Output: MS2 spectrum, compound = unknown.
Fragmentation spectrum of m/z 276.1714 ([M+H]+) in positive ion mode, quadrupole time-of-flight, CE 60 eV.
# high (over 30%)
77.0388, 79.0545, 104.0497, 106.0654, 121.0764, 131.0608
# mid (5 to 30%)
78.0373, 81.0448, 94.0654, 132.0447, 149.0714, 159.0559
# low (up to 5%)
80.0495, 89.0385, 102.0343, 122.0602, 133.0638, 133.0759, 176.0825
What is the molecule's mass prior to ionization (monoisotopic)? 275.1634
Which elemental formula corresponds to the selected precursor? C15H22N3O2+
Main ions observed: 159.0559 C9H7N2O+, 131.0608 C8H7N2+, 106.0654 C7H8N+, 94.0654 C6H8N+, 80.0495 C5H6N+, 79.0545 C6H7+
Looking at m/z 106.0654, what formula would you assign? C7H8N+
Which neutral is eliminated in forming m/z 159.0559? C6H15NO
Elemental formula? C15H21N3O2
double_bond_equivalents: 7
What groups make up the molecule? amide, alcohol, pyridine, imidazole
Record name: N-(1-hydroxy-3-methylpentan-3-yl)-5-methylimidazo[1,5-a]pyridine-6-carboxamide
Assigned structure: CCC(C)(CCO)NC(=O)c1ccc2cncn2c1C
